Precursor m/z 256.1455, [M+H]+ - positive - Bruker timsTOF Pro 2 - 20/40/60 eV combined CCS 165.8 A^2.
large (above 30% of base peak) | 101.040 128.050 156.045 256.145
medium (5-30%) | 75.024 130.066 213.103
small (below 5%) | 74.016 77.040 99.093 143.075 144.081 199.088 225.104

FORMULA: C15H17N3O
SMILES: N1(C(=O)c2ccnc3ccccc23)CCN(C)CC1
